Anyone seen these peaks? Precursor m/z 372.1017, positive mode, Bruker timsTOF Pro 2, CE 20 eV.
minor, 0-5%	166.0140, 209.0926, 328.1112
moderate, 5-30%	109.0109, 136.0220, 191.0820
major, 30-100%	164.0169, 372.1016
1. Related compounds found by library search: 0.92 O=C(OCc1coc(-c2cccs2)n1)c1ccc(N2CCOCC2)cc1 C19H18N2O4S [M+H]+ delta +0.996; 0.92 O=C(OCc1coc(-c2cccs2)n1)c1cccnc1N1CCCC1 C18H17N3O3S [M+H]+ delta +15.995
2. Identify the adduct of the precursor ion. [M+H]+
3. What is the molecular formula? C18H17N3O4S
4. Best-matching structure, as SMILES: O=C(OCc1coc(-c2cccs2)n1)c1ccc(N2CCOCC2)nc1
5. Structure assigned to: [2-(thiophen-2-yl)-1,3-oxazol-4-yl]methyl 6-(morpholin-4-yl)pyridine-3-carboxylate
